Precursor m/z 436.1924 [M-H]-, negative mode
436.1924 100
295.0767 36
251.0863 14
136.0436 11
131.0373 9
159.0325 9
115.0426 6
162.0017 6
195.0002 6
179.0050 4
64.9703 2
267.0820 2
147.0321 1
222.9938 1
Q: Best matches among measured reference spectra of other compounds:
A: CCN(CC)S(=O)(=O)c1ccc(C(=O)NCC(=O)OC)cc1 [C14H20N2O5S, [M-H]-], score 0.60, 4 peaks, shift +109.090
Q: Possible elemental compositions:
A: C21H31N3O5S (+2.8 ppm), C19H28ClF4N5 (+6.3 ppm), C23H33FNO2PS (+9.9 ppm); 137 CHNOPSFCl formulas within 10 ppm
Q: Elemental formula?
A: C21H31N3O5S
Q: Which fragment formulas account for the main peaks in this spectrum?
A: 179.0050 C8H5NO2S-; 162.0017 C8H4NOS-; 136.0436 C4H10NO2S-; 131.0373 C8H5NO-; 115.0426 C8H5N-
Q: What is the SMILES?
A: CCN(CC)S(=O)(=O)c1cccc(C(=O)NCC(=O)N2CCCC3COCCC32)c1
Q: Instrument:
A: Bruker timsTOF Pro 2
Q: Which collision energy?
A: stepped 20/40/60 eV
Q: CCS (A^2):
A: 202.4
